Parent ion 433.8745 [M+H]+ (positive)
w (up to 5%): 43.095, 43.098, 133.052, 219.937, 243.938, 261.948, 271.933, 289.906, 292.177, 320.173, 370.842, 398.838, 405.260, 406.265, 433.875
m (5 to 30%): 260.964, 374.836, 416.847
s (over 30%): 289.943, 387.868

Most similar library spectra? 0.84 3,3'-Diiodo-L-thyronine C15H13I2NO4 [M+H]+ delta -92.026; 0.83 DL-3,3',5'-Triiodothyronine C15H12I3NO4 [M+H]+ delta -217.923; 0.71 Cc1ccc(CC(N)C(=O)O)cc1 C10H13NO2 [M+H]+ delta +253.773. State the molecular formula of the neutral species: C9H9I2NO3. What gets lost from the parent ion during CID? H3N (ammonia) to 416.847; CH2O2 (formic acid (or H2O + CO)) to 387.868. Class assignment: Organic acids and derivatives / Carboxylic acids and derivatives. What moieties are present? carboxylic acid; phenol; primary amine; benzene ring. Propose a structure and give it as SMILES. NC(Cc1cc(I)c(O)c(I)c1)C(=O)O. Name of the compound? 3,5-Diiodo-L-tyrosine. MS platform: Orbitrap ID-X. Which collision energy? 30% (normalized).
